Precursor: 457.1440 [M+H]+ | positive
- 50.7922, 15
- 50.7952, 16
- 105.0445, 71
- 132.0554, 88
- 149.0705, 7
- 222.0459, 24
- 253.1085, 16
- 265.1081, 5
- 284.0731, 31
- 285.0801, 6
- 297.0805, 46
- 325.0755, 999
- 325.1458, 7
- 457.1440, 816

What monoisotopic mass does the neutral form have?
456.1368
Candidate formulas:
C24H20N6O2S (-0.3 ppm), C15H28F4N2O5S2 (-1.9 ppm), C21H26F2N2O3S2 (+3.1 ppm), C13H29Cl2F2N6O3P (-3.6 ppm), C23H25Cl2F3N2 (+4.5 ppm); 165 CHNOPSFCl formulas within 5 ppm
Formula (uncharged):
C24H20N6O2S
Precursor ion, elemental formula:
C24H21N6O2S+
Q: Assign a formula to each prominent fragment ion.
297.0805 C15H13N4OS+
SMILES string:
COc1ccc(-n2c(SCc3nc(-c4ccc(C)cc4)no3)nnc2-c2ccncc2)cc1
What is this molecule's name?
JW74
Instrument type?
Orbitrap ID-X
Energy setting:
NCE 20
